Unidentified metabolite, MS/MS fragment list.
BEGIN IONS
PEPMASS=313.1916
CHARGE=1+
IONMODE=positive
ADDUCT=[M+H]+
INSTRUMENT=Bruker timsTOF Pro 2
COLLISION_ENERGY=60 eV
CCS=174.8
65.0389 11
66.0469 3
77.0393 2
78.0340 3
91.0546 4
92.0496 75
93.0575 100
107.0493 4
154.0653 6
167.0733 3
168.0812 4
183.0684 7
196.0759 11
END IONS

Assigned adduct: [M+H]+. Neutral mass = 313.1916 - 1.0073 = 312.1843 Da.
With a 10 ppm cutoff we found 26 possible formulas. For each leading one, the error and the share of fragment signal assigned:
C19H24N2O2 +1.7 ppm, 99%
C16H25FN2O3 -1.9 ppm, 86%
C14H25ClN6 +4.5 ppm, 92%
C12H21FN8O +6.7 ppm, 95%
In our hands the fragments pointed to C19H24N2O2: +1.7 ppm, RDBE 9.
Fragment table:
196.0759 C13H10NO+, loss of C6H15NO
183.0684 C12H9NO+, loss of C7H16NO
93.0575 C6H7N+, loss of C13H18NO2
92.0496 C6H6N+, loss of C13H19NO2
65.0389 C5H5+, loss of C14H20N2O2
Fragmentation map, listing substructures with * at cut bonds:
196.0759 *C(*)c1cccc(OCc2ccccn2)c1
183.0684 *c1cccc(OCc2ccccn2)c1
93.0575 *Cc1ccccn1
92.0496 *Cc1ccccn1
Structure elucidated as CC(NCC1(O)CCC1)c1cccc(OCc2ccccn2)c1; its formula is C19H24N2O2.
